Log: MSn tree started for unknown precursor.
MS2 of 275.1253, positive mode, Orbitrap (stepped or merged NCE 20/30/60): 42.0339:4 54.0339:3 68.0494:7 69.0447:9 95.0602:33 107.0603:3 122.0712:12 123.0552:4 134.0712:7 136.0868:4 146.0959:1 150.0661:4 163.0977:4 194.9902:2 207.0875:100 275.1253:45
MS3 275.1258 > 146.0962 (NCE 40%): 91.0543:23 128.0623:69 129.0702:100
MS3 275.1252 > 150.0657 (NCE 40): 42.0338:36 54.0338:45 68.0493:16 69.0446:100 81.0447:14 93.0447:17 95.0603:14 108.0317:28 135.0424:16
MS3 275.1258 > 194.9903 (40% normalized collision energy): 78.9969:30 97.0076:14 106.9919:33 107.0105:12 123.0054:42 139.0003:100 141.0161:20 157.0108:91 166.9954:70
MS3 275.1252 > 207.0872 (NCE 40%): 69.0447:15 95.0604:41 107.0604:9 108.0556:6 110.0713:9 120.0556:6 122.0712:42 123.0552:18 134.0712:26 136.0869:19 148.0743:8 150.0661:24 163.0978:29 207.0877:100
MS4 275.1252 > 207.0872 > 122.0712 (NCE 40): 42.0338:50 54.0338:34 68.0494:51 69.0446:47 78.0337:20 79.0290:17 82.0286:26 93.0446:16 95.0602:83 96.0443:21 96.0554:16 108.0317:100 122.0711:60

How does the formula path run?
C12H15N6O2+ -(C3H4N2)-> C9H11N4O2+
adduct: [M+H]+
formula: C12H14N6O2
smiles: Cn1c(=O)c2c(ncn2CCn2cccn2)n(C)c1=O
